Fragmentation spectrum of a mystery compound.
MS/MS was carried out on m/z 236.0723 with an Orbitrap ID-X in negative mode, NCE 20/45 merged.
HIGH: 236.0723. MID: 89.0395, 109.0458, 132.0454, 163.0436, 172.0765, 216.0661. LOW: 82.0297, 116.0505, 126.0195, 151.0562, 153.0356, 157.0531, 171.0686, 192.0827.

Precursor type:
[M-H]-
Name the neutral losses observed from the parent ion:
FH (hydrogen fluoride) to 216.0661
What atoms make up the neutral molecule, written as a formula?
C12H12FNO3
Suggested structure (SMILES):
Cc1ccc(F)c(C(=O)NC2(C(=O)O)CC2)c1
